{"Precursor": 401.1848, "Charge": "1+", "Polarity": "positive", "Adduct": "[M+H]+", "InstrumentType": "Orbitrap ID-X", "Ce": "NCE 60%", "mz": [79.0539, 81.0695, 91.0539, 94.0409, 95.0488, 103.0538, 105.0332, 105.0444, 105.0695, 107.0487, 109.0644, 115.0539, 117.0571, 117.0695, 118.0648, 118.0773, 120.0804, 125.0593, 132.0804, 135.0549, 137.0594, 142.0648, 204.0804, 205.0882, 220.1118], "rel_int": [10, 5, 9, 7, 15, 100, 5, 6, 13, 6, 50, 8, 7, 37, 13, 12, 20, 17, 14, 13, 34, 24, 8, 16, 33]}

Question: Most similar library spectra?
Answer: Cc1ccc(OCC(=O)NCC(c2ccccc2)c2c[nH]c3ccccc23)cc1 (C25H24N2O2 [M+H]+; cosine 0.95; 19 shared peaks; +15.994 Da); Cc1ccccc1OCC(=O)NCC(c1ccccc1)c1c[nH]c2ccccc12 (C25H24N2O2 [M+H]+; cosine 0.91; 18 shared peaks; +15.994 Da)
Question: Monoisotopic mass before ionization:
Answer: 400.1787
Question: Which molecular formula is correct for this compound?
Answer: C25H24N2O3
Question: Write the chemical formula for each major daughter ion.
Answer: 220.1118 C16H14N+; 205.0882 C15H11N+; 142.0648 C10H8N+; 137.0594 C8H9O2+; 125.0593 C7H9O2+; 120.0804 C8H10N+; 109.0644 C7H9O+; 103.0538 C8H7+
Question: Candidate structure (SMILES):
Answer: c1ccccc1C(CNC(=O)COc1ccc(OC)cc1)c1c[nH]c2ccccc12
